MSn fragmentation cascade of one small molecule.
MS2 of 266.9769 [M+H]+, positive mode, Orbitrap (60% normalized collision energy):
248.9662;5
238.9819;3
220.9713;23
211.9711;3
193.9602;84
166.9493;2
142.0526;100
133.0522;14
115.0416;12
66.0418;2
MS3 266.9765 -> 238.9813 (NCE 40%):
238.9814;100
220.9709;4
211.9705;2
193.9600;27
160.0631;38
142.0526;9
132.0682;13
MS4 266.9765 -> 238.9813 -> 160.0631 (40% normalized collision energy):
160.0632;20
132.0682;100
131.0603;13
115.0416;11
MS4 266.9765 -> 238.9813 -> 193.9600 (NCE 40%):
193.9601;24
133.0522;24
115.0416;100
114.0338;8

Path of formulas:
C10H8BrN2O2+ -(CO)-> C9H8BrN2O+ -(Br)-> C9H8N2O+
C10H8BrN2O2+ -(CO)-> C9H8BrN2O+ -(CH3NO)-> C8H5BrN+
Question: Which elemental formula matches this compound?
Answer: C10H7BrN2O2
Question: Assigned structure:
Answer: O=C(O)c1cccc(-n2cc(Br)cn2)c1
